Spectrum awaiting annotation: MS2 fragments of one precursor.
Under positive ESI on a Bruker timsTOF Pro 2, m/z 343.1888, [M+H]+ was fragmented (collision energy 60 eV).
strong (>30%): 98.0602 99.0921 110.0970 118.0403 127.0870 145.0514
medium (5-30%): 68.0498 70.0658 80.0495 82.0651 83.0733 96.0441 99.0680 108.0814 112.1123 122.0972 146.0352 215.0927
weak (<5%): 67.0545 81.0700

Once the [M+H]+ adduct is accounted for, M = 343.1888 - 1.0073 = 342.1815 Da.
Elemental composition C17H22N6O2 (+3.2 ppm, RDBE 10), picked from 45 formulas within 10 ppm.
Peak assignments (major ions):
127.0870 C6H11N2O+, loss of C11H12N4O
118.0403 C6H4N3+, loss of C11H19N3O2
110.0970 C7H12N+, loss of C10H11N5O2
99.0921 C5H11N2+, loss of C12H12N4O2
98.0602 C5H8NO+, loss of C12H15N5O
The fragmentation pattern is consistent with CN1CCC(N2CCC(NC(=O)c3ccc4nc[nH]c4n3)CC2)C1=O, formula C17H22N6O2.
